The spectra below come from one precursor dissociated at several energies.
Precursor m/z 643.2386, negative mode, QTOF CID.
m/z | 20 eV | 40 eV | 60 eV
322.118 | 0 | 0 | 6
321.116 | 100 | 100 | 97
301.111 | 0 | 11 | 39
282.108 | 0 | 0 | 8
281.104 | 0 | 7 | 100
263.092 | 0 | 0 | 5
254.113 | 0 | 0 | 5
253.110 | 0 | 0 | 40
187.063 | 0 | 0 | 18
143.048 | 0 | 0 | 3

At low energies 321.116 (C15H15F2N4O2-) dominates the spectrum; 281.104 (C15H13N4O2-) does so at high energies.
Precursor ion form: [2M-H]-
Formula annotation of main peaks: 321.116 C15H15F2N4O2-, 301.111 C15H14FN4O2-, 281.104 C15H13N4O2-, 253.110 C14H13N4O-, 187.063 C9H7N4O-
Determine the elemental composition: C15H16F2N4O2
Output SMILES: O=C(c1cccc(-c2ncn[nH]2)c1)N1CCC(O)(C(F)F)CC1
